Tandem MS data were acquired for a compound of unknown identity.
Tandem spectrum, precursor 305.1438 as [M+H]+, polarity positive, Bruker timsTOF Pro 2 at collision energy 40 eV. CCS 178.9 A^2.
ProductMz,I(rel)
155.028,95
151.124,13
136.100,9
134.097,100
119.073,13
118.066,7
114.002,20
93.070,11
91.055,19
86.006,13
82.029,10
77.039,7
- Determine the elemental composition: C15H20N4OS
- Molecular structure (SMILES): CN(C)c1cccc(CNC(=O)c2c(C)nsc2NC)c1
